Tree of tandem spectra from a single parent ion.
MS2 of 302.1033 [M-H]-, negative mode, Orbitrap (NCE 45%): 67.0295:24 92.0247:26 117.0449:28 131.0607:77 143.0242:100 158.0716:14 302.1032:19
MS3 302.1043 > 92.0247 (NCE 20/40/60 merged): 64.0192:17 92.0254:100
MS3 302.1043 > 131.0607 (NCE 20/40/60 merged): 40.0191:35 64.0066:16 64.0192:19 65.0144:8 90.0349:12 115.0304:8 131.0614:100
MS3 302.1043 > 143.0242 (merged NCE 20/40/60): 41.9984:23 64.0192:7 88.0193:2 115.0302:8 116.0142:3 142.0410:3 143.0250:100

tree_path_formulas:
C17H12N5O- -(C9H9N3)-> C8H3N2O-
{"formula": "C17H13N5O", "smiles": "N#Cc1cccc(NC(=O)c2cc(C3CC3)n3nccc3n2)c1", "name": "N-(3-CYANOPHENYL)-7-CYCLOPROPYLPYRAZOLO[1,5-A]PYRIMIDINE-5-CARBOXAMIDE"}
